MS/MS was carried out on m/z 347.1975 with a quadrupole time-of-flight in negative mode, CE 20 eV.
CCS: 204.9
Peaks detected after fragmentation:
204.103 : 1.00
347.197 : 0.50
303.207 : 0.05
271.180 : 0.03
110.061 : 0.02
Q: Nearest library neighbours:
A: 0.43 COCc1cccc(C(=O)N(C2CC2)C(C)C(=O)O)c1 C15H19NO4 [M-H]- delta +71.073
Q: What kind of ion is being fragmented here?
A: [M-H]-
Q: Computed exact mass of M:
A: 348.2049
Q: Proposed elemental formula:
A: C19H28N2O4
Q: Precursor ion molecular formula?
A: C19H27N2O4-
Q: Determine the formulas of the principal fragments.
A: 303.207 C18H27N2O2-; 204.103 C12H14NO2-
Q: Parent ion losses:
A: CO2 (carbon dioxide) to 303.207
Q: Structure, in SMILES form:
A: CCC(C)(CNC(=O)N1CCC(c2ccccc2C(=O)O)CC1)OC
